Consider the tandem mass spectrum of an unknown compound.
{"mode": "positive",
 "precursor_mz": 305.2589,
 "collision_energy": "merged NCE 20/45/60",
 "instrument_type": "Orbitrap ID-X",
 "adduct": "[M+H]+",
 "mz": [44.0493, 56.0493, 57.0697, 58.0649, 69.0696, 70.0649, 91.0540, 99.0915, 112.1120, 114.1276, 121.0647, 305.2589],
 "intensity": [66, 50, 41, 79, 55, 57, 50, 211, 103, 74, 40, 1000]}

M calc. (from [M+H]+): 305.2589 - 1.0073 = 304.2516 Da
3 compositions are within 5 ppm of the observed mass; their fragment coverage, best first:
C19H32N2O +0.5 ppm, 100%
C16H33FN2O2 -3.2 ppm, 89%
C17H37O2P -4.9 ppm, 12%
Of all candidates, C19H32N2O explains the product ions best (+0.5 ppm, RDBE 5).
Going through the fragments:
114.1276 C7H16N+, loss of C12H17NO
112.1120 C7H14N+, loss of C12H19NO
99.0915 C5H11N2+, loss of C14H22O
70.0649 C4H8N+, loss of C15H25NO
69.0696 C5H9+, loss of C14H24N2O
58.0649 C3H8N+, loss of C16H25NO
44.0493 C2H6N+, loss of C17H27NO
Substructure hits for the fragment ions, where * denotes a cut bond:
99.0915 *CN1CCNCC1
70.0649 *CCNCC*
69.0696 *CCCCC*
Our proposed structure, CC(C)(C)c1ccccc1OCCCCCN1CCNCC1, matches the formula C19H32N2O.
